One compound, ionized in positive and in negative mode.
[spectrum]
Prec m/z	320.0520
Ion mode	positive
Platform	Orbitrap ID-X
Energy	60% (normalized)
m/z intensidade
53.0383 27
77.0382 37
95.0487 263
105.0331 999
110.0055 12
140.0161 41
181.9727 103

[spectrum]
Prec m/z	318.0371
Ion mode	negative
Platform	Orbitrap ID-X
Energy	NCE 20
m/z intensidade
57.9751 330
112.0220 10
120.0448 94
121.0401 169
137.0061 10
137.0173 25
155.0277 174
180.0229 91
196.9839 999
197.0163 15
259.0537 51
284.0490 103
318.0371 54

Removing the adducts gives 319.0447 from 320.0520 as [M+H]+; 319.0444 from 318.0371 as [M-H]-.
{"formula": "C14H13N3O2S2", "fragments": "from the [M+H]+ precursor, 181.9727 C7H4NOS2+; 140.0161 C6H6NOS+; 105.0331 C7H5O+; 77.0382 C6H5+", "smiles": "O=C(NC(=S)Nc1sc(C)cc1C(N)=O)c1ccccc1"}
